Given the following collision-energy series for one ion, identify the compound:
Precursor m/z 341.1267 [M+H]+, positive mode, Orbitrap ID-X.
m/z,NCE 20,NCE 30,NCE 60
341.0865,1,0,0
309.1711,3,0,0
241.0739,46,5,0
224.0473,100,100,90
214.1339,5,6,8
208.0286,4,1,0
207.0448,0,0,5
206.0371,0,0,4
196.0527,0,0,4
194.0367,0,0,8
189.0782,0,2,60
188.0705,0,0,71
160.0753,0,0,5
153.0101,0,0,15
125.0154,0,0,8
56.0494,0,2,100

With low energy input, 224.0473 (C11H11ClNO2+) is the prominent product ion; with high energy input, 56.0494 (C3H6N+) is.
Question: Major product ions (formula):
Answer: 241.0739 C11H14ClN2O2+; 224.0473 C11H11ClNO2+; 188.0705 C11H10NO2+; 153.0101 C8H6ClO+; 56.0494 C3H6N+
Question: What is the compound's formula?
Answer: C16H21ClN2O4
Question: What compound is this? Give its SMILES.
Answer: CC(C)(C)OC(=O)NCCN1Cc2cc(Cl)ccc2OCC1=O
